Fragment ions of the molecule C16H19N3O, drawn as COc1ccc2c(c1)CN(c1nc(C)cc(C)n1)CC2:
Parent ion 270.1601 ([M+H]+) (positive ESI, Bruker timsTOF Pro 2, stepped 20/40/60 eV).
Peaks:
Peak m/z|int
67.0294|5
91.0545|7
94.0653|4
105.0700|4
107.0608|23
109.0761|3
115.0547|4
135.0808|12
136.0873|74
147.0808|5
148.0849|4
270.1607|100
